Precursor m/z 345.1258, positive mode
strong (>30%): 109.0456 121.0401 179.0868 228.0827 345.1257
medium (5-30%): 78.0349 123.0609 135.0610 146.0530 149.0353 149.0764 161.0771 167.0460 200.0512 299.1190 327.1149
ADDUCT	[M+H]+
CANDIDATE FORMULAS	C19H13FN6 (-0.1 ppm), C18H17FN2O4 (+3.7 ppm), C9H21ClN6O6 (-7.5 ppm), C16H17ClN6O (+9.6 ppm); 81 CHNOPSFCl formulas within 10 ppm
FORMULA	C18H17FN2O4
PRECURSOR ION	C18H18FN2O4+
DIAGNOSTIC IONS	109.0456 = fluorobenzyl
SMILES	O=C(NC1(c2cccc(F)c2)CCOCC1)c1ccnc(C(=O)O)c1
NAME	4-{[4-(3-fluorophenyl)oxan-4-yl]carbamoyl}pyridine-2-carboxylic acid
INSTRUMENT	Bruker timsTOF Pro 2
COLLISION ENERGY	20/40/60 eV combined
